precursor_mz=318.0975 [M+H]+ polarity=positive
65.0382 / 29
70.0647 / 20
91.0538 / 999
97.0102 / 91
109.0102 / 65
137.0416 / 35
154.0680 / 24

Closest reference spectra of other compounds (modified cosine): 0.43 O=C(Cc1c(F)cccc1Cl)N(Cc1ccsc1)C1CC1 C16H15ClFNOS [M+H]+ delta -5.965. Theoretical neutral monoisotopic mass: 317.0908. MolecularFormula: C17H19NOS2. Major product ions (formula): 137.0416 C8H9S+, 109.0102 C6H5S+, 97.0102 C5H5S+, 91.0538 C7H7+. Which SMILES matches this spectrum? C1CC1(CNC(=O)CSCc1ccccc1)c1ccsc1. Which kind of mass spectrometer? Orbitrap ID-X. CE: NCE 60.
